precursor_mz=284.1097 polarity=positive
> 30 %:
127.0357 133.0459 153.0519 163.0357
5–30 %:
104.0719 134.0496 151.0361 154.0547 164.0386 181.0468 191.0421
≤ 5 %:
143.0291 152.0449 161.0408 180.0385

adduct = [M+H]+
formula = C14H15F2NO3
fragments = 181.0468 C10H7F2O+, 180.0385 C10H6F2O+, 163.0357 C10H5F2+, 153.0519 C9H7F2+, 151.0361 C9H5F2+, 143.0291 C10H4F+, 127.0357 C7H5F2+, 104.0719 C4H10NO2+
rdbe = 7
smiles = C1(c2ccc(F)c(F)c2)CC1C(=O)N(CC)CC(=O)O
instrument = Bruker timsTOF Pro 2
collision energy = 40 eV
ccs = 164.6
